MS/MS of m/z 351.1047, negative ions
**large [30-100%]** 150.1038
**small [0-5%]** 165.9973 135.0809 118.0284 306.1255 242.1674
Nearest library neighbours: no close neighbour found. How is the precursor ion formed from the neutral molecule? [M+Cl]-. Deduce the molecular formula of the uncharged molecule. C16H20N4OS. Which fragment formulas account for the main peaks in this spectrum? 150.1038 C8H12N3-. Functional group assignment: amide, thioether, pyridine, pyrazole. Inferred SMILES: Cn1nc2c(c1NC(=O)CSCc1ccccn1)CCCC2. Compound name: N-(2-methyl-4,5,6,7-tetrahydro-2H-indazol-3-yl)-2-{[(pyridin-2-yl)methyl]sulfanyl}acetamide. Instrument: Bruker timsTOF Pro 2. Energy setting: 40 eV. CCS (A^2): 183.8.
